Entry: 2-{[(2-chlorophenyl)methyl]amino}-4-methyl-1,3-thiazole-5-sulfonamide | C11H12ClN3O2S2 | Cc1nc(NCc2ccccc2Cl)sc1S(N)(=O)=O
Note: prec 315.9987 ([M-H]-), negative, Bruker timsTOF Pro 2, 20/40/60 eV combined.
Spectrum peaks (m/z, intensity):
79.980=100
315.999=90
77.965=11
190.983=9
237.024=9
165.022=5
63.962=3
126.997=3
112.009=3
61.970=3
CCS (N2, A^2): 182.8
